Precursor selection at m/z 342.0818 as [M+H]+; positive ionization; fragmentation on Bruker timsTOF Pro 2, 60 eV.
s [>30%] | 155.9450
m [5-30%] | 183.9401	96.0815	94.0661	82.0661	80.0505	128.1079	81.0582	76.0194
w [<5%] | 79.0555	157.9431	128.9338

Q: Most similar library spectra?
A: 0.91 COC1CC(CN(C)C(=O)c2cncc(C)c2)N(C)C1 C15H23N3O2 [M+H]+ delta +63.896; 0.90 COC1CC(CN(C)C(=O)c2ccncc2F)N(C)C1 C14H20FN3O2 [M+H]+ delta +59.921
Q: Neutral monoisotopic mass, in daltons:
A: 341.0739
Q: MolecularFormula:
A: C14H20BrN3O2
Q: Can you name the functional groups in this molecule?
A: amide, methoxy, tertiary amine, pyridine, pyrrolidine, aryl bromide
Q: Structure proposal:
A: COC1CC(CN(C)C(=O)c2cncc(Br)c2)N(C)C1
